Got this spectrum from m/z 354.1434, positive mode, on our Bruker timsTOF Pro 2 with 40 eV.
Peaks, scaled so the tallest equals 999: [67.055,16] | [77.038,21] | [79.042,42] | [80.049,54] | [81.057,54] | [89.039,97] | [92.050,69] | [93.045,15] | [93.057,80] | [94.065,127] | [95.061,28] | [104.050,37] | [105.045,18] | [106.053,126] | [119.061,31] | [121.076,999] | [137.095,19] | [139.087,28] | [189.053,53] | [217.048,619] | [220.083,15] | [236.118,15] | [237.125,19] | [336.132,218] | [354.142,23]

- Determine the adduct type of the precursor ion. [M+H]+
- Detected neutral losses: H2O (water) to 336.132
- Which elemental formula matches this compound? C17H18F3N3O2
- Best-matching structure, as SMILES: CN(C)c1ccc(NC(=O)c2ccc(COCC(F)(F)F)cc2)nc1
